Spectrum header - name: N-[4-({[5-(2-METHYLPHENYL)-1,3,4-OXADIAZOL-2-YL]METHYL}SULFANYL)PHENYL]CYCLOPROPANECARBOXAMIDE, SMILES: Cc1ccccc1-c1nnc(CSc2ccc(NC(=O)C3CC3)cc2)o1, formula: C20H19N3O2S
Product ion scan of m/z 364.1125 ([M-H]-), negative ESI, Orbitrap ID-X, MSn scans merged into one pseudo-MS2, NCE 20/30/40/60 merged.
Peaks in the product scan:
41.998/9 (CNO-); 122.007/23 (C6H4NS-); 123.014/6 (C6H5NS-); 150.001/100 (C7H4NOS-); 191.040/73 (C10H9NOS-)
